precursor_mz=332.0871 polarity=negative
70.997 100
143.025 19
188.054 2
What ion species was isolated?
[M-H]-
Molecular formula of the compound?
C19H15N3OS
Functional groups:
amide, nitrile, benzene ring, thiazole
Annotation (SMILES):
Cc1nc(Cc2ccccc2)sc1C(=O)Nc1cccc(C#N)c1
Which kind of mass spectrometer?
Bruker timsTOF Pro 2
CE:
40 eV
Collision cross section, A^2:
187.3
